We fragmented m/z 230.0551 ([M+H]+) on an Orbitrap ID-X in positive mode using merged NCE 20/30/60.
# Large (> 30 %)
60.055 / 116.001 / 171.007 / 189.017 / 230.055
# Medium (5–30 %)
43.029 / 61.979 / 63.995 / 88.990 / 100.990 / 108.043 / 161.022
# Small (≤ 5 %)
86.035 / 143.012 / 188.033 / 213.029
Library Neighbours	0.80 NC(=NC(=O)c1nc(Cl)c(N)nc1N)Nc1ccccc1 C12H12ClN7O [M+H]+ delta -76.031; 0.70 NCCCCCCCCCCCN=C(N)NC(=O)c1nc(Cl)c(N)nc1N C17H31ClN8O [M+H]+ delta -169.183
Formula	C6H8ClN7O
Rdbe	6
Class	Pyrazines
Name	Amiloride
Smiles	NC(N)=NC(=O)c1nc(Cl)c(N)nc1N
